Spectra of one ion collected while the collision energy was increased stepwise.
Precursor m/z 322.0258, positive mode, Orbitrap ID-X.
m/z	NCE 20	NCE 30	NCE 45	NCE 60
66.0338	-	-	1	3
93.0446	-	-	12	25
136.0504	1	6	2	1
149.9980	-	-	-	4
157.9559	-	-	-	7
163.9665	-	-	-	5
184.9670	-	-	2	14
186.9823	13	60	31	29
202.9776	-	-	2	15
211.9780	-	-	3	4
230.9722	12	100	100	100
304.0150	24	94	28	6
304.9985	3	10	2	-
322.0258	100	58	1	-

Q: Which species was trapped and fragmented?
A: [M+H]+
Q: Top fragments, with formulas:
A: 304.9985 C13H7Cl2N4O+, 304.0150 C13H8Cl2N5+, 186.9823 C7H5Cl2N2+, 184.9670 C7H3Cl2N2+, 93.0446 C5H5N2+
Q: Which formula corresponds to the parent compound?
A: C13H9Cl2N5O
Q: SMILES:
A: O=C(NNc1ccccn1)c1cn2cc(Cl)cc(Cl)c2n1
